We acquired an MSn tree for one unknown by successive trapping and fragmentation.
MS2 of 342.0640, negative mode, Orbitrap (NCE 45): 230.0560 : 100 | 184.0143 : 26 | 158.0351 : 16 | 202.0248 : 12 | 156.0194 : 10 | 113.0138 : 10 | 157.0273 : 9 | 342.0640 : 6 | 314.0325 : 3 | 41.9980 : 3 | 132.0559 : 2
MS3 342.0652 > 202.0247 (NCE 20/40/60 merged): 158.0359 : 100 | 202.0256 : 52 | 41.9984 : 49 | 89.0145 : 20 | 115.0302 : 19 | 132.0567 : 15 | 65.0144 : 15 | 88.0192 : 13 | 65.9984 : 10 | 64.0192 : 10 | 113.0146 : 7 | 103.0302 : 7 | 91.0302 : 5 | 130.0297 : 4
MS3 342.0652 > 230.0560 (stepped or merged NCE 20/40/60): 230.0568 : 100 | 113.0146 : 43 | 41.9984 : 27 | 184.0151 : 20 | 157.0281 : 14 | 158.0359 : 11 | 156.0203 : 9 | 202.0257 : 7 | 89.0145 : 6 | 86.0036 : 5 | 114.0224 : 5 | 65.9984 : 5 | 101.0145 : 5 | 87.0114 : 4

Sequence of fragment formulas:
C17H13ClN3O3- -(C8H9Cl)-> C9H4N3O3-
C17H13ClN3O3- -(C6H5Cl)-> C11H8N3O3-
Which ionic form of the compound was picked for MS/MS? [M-H]-. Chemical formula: C17H14ClN3O3. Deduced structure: CCOC(=O)c1cnn2ccc(NC(=O)c3ccccc3Cl)cc12.
